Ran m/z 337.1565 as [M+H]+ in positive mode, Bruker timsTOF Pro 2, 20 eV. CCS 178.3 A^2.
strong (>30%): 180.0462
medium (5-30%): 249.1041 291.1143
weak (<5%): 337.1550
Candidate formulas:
C17H21FN2O4 (+2.0 ppm), C17H22ClFN4 (-7.4 ppm), C12H24N4O5S (+7.4 ppm); 51 CHNOPSFCl formulas within 10 ppm
Q: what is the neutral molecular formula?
C17H21FN2O4
Major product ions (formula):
291.1143 C15H16FN2O3+, 249.1041 C13H14FN2O2+, 180.0462 C9H7FNO2+
So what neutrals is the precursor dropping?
C2H6O (ethanol) to 291.1143
Putative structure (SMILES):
CCOC(=O)CCN(C(=O)c1ccc(F)c(NC(C)=O)c1)C1CC1
Molecule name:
ethyl 3-[N-cyclopropyl-1-(3-acetamido-4-fluorophenyl)formamido]propanoate
